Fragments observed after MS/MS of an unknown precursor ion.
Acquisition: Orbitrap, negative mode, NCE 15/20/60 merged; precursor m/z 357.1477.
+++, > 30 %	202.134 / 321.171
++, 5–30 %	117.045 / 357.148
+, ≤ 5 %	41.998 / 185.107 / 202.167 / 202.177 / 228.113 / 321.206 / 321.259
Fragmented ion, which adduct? [M+Cl]-. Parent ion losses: ClH (hydrogen chloride) to 321.171. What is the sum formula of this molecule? C19H22N4O. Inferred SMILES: CCC(C)C(NC(=O)Nc1ccccc1)c1nc2ccccc2[nH]1.
